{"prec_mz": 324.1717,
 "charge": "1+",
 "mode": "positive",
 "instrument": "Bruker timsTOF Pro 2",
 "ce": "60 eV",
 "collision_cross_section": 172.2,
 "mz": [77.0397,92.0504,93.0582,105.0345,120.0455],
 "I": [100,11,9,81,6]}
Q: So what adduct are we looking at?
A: [M+H]+
Q: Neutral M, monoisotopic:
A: 323.1634
Q: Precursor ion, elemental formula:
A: C19H22N3O2+
Q: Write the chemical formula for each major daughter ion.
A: 120.0455 C7H6NO+; 105.0345 C7H5O+; 93.0582 C6H7N+; 92.0504 C6H6N+; 77.0397 C6H5+
Q: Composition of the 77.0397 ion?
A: C6H5+
Q: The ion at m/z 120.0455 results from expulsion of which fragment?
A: C12H16N2O
Q: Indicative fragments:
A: 105.0345 = benzoyl, 77.0397 = phenyl
Q: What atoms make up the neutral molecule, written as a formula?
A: C19H21N3O2
Q: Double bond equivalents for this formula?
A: 11
Q: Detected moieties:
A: amide, benzene ring, pyridine
Q: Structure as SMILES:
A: C1CCN(C(=O)Cc2cccnc2)CCN1C(=O)c1ccccc1
